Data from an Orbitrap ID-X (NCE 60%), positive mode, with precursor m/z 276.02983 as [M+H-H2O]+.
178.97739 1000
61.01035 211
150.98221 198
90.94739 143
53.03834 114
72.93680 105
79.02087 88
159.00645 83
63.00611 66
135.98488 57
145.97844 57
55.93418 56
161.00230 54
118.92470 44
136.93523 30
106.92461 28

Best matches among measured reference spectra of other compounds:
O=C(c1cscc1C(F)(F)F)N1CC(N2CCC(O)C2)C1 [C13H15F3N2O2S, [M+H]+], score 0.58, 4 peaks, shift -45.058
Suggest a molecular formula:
C11H10F3NO3S
What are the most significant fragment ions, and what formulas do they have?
178.97739 C6H2F3OS+; 150.98221 C5H2F3S+; 53.03834 C4H5+
2D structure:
C1CC1(CNC(=O)c1cscc1C(F)(F)F)C(=O)O
